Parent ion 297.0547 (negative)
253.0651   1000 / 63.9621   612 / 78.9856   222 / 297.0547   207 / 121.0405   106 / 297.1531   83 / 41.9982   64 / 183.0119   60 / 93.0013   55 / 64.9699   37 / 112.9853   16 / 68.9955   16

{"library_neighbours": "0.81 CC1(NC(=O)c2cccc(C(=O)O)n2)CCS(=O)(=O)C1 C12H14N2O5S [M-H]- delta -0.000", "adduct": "[M-H]-", "neutral_mass": "298.0623", "formula": "C12H14N2O5S", "fragments": "253.0651 C11H13N2O3S-, 121.0405 C6H5N2O-, 93.0013 C2H5O2S-, 78.9856 CH3O2S-, 64.9699 HO2S-, 63.9621 O2S-, 41.9982 CNO-", "neutral_losses": "CO2 (carbon dioxide) to 253.0651", "smiles": "O=C(NC1CCCS(=O)(=O)C1)c1ccc(C(=O)O)nc1", "instrument": "Orbitrap ID-X", "collision_energy": "merged NCE 20/30/60"}
